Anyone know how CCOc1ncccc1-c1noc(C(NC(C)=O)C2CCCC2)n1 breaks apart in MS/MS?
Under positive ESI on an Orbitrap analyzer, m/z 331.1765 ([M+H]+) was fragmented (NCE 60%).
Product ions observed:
[peak 56.049 / 2 = C3H6N+, peak 60.044 / 3 = C2H6NO+, peak 79.054 / 6 = C6H7+, peak 81.070 / 43 = C6H9+, peak 98.096 / 100 = C6H12N+, peak 108.055 / 2 = C5H6N3+, peak 118.040 / 3 = C6H4N3+, peak 121.039 / 2, peak 136.050 / 34 = C6H6N3O+]
